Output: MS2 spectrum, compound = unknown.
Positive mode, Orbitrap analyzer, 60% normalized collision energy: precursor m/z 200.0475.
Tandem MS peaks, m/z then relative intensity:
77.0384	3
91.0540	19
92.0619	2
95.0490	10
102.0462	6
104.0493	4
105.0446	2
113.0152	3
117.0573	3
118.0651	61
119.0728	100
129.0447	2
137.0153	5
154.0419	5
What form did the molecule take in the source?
[M+H]+
Theoretical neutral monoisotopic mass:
199.0400
PRECURSOR_FORMULA:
C9H11ClNO2+
Annotate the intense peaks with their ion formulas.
154.0419 C8H9ClN+, 137.0153 C8H6Cl+, 119.0728 C8H9N+, 118.0651 C8H8N+, 117.0573 C8H7N+, 113.0152 C6H6Cl+, 102.0462 C8H6+, 91.0540 C7H7+
Annotate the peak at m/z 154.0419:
C8H9ClN+
Write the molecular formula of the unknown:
C9H10ClNO2
Total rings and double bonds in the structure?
5
Elucidated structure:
NC(Cc1ccc(Cl)cc1)C(=O)O
What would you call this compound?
Fenclonine
